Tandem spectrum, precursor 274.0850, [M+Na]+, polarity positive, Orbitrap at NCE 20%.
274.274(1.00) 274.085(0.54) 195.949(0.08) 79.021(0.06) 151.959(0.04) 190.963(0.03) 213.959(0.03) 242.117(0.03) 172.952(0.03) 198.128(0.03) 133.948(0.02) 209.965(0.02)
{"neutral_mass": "251.0958", "formula": "C13H14FNO3", "precursor_ion": "C13H14FNNaO3+"}
